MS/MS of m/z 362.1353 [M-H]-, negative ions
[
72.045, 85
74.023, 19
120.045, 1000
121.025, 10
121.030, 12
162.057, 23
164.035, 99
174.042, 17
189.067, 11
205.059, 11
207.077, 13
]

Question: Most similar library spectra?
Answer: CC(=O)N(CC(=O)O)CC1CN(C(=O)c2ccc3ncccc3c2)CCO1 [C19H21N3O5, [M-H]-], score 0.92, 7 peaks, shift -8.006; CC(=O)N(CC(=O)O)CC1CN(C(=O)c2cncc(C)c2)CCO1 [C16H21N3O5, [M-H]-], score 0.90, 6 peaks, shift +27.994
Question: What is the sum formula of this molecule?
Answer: C17H21N3O6
Question: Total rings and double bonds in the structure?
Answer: 9
Question: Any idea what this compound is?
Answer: 2-(N-{[4-(3-carbamoylbenzoyl)morpholin-2-yl]methyl}acetamido)acetic acid
Question: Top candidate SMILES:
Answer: C(=O)(O)CN(CC1CN(C(=O)c2cccc(C(N)=O)c2)CCO1)C(C)=O
Question: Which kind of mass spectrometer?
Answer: Bruker timsTOF Pro 2
Question: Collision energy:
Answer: 60 eV
Question: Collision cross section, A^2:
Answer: 178.8
